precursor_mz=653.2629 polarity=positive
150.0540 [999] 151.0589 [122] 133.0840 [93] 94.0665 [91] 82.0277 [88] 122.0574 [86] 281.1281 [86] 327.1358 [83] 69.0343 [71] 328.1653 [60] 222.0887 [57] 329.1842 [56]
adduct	[2M+H]+
neutral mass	326.1267
formula	C18H18N2O4
precursor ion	C36H37N4O8+
fragments	327.1358 C18H19N2O4+; 281.1281 C17H17N2O2+; 150.0540 C8H8NO2+; 94.0665 C6H8N+; 82.0277 C4H4NO+
smiles	Cc1noc(C2CC2)c1C(=O)N1Cc2ccccc2C(C(=O)O)C1
instrument	Bruker timsTOF Pro 2
collision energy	60 eV
ccs	235.3
